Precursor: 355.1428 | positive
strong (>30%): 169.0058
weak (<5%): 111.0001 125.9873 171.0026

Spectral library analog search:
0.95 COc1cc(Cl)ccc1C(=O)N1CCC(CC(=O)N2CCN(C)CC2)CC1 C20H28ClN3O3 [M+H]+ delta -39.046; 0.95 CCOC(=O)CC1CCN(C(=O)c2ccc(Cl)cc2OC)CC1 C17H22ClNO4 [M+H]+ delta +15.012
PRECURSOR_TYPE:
[M+H]+
Candidate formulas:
C12H20F2N4O6 (+1.2 ppm), C17H23ClN2O4 (+2.5 ppm), C21H17F3N2 (+3.2 ppm), C14H25F2N2O2PS (+3.6 ppm), C12H23ClF4N2O3 (+6.2 ppm); 76 CHNOPSFCl formulas within 10 ppm
What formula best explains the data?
C17H23ClN2O4
Label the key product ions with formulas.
169.0058 C8H6ClO2+
Rings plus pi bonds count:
7
Proposed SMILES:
O=C(c1ccc(Cl)cc1OC)N1CCCC(N(C)CC(=O)O)CC1
Instrument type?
Bruker timsTOF Pro 2
CE:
40 eV
CCS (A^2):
180.3
